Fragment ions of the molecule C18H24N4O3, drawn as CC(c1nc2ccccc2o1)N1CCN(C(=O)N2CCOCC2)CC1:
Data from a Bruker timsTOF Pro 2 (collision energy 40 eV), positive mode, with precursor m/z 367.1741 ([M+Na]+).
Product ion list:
mz,int,annotation
114.0547,101,C5H8NO2+
139.0883,106,C7H11N2O+
183.1138,45,
197.1324,51,
226.1554,999,C11H20N3O2+
248.1410,47,
249.1386,45,
CCS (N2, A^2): 188.2
